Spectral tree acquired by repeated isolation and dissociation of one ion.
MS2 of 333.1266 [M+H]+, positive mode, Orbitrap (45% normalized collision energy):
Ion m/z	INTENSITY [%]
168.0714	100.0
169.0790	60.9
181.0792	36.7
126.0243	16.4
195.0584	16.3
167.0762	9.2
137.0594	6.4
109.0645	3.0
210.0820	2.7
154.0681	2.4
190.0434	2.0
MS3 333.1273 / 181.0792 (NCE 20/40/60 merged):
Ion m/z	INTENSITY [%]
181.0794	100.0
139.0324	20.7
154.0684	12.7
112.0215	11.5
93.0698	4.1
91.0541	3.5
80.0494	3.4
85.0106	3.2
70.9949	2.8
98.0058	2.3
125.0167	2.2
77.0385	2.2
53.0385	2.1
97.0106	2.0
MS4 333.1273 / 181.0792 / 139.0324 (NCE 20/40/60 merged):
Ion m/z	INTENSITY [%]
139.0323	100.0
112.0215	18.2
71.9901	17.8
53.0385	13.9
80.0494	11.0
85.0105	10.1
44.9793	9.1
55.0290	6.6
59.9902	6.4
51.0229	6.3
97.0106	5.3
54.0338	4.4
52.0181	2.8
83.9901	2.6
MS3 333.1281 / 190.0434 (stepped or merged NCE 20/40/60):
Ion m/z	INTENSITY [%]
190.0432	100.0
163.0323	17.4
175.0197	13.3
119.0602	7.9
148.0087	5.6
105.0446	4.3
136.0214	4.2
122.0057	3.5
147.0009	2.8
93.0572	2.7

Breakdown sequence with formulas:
C17H21N2O3S+, minus C8H8O3 gives C9H13N2S+, minus C3H6 gives C6H7N2S+
formula	C17H20N2O3S
smiles	COc1ccc(OCC(=O)Nc2nc3c(s2)CC(C)CC3)cc1
name	2-(4-methoxyphenoxy)-N-(6-methyl-4,5,6,7-tetrahydro-1,3-benzothiazol-2-yl)acetamide
